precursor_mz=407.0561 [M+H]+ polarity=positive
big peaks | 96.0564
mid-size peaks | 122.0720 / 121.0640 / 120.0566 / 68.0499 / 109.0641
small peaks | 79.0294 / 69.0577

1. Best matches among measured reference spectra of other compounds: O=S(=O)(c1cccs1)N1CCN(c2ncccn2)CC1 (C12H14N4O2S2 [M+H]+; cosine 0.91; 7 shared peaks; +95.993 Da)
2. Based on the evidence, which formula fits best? C15H14ClF3N4O2S
3. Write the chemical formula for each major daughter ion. 79.0294 C4H3N2+, 69.0577 C4H7N+, 68.0499 C4H6N+
4. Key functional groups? sulfonamide, benzene ring, piperazine, pyrimidine, trifluoromethyl, aryl chloride
5. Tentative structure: O=S(=O)(c1ccc(Cl)cc1C(F)(F)F)N1CCN(c2ncccn2)CC1
6. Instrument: Bruker timsTOF Pro 2
7. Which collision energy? 40 eV
8. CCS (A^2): 180.0
